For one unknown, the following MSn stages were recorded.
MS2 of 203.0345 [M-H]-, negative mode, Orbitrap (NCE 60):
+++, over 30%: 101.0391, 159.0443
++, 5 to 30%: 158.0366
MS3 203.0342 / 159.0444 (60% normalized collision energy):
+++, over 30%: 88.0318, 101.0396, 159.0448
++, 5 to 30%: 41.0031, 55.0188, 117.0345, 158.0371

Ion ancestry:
C11H7O4-, minus CO2 gives C10H7O2-
FORMULA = C11H8O4
SMILES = c1(C(=O)O)oc2ccccc2c(=O)c1C
